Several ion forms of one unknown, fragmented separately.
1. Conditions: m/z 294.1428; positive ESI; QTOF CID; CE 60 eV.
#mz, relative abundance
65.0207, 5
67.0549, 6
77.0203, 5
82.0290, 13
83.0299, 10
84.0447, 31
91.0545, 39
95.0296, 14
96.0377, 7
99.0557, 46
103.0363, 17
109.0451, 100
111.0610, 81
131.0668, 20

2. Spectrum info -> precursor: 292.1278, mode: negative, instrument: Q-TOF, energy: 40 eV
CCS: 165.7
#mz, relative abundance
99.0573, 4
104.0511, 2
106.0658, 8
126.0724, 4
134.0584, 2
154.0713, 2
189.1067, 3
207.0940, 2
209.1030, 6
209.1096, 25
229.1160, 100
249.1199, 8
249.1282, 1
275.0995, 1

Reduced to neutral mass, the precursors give 293.1355 from 294.1428 as [M+H]+, 293.1351 from 292.1278 as [M-H]-.
What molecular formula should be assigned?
C12H18F3N3O2
Key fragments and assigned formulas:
from the [M-H]- precursor, 249.1199 C11H16F3N2O-, 229.1160 C11H15F2N2O-, 209.1096 C11H14FN2O-, 209.1030 C9H14F3NO-, 106.0658 C7H8N-
What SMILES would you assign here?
NC(=O)NC1(C(=O)NC2CCC(C(F)(F)F)CC2)CC1
